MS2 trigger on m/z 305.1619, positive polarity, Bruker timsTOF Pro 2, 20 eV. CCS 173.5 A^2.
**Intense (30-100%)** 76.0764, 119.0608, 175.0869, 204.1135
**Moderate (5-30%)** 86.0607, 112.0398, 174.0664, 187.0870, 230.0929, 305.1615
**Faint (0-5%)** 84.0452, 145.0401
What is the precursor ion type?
[M+H]+
Which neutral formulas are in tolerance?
C15H20N4O3 (+3.6 ppm), C15H20F4N2 (-5.4 ppm), C9H21N8O2P (+7.0 ppm); 22 CHNOPSFCl formulas within 10 ppm
What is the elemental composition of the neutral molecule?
C15H20N4O3
Assign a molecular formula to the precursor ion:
C15H21N4O3+
Structure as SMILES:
CC(O)CNC(=O)NCC(C)c1nc(-c2ccccc2)no1
